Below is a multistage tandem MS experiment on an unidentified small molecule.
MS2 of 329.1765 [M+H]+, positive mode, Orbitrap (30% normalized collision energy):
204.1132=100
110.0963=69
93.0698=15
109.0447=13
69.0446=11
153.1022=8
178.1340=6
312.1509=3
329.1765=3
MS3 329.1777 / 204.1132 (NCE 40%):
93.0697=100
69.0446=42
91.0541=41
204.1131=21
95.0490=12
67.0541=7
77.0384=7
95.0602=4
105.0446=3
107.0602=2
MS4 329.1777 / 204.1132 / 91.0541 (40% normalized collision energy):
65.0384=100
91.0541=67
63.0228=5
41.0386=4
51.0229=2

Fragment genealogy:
C18H22FN4O+, minus C7H8FN gives C11H14N3O+, minus C4H7N3O gives C7H7+
{"formula": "C18H21FN4O", "smiles": "O=C(NCc1ccc(F)cc1)N1C2CCC1CC(n1cccn1)C2"}
